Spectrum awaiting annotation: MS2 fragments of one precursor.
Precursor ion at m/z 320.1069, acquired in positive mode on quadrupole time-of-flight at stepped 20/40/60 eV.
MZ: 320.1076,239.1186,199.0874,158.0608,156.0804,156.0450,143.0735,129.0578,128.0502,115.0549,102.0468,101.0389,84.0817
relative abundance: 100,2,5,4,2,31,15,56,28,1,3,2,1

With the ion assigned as [M+H]+, the free molecule has mass 320.1069 - 1.0073 = 319.0996.
Exam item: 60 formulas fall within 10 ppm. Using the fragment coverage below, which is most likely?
C15H15ClFN5 -1.2 ppm, 100%
C15H17N3O3S +1.8 ppm, 100%
C12H18FN3O4S -1.8 ppm, 100%
C13H14FN7S -6.0 ppm, 100%
Spectrum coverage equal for C15H17N3O3S and C15H15ClFN5. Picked C15H17N3O3S, +1.8 ppm, RDBE 9.
Taking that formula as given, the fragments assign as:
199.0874 C12H11N2O+, loss of C3H7NO2S
158.0608 C10H8NO+, loss of C5H10N2O2S
156.0450 C10H6NO+, loss of C5H12N2O2S
129.0578 C9H7N+, loss of C6H11N2O3S
128.0502 C9H6N+, loss of C6H12N2O3S
The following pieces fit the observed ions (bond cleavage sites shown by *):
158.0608 *C(=O)c1cncc2ccccc12
156.0450 *C(=O)c1cncc2ccccc12
129.0578 *c1cncc2ccccc12
128.0502 *c1cncc2ccccc12
Identified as [1-(isoquinoline-4-carbonyl)pyrrolidin-3-yl]methanesulfonamide (C15H17N3O3S); SMILES: NS(=O)(=O)CC1CCN(C(=O)c2cncc3ccccc23)C1
